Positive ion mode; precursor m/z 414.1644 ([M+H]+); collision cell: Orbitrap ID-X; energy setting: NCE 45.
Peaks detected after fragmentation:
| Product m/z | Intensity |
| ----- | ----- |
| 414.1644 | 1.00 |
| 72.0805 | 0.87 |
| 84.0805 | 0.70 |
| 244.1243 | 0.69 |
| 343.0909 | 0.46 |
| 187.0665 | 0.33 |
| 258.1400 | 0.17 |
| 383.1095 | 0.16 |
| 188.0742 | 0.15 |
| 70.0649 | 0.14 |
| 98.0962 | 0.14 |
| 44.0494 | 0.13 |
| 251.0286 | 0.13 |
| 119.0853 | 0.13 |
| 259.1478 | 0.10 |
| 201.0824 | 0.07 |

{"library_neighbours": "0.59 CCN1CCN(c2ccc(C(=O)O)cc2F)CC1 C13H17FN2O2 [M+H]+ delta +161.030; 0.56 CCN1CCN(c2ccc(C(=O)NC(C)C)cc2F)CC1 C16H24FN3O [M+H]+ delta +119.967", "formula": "C22H24FN3O2S", "fragments": "343.0909 C18H16FN2O2S+, 244.1243 C14H15FN3+, 187.0665 C11H8FN2+, 84.0805 C5H10N+, 72.0805 C4H10N+", "groups": "sulfone; tertiary amine; benzene ring; pyridine; piperazine; aryl fluoride", "smiles": "CCN1CCN(c2c(S(=O)(=O)c3ccc(C)cc3)cnc3ccc(F)cc23)CC1"}
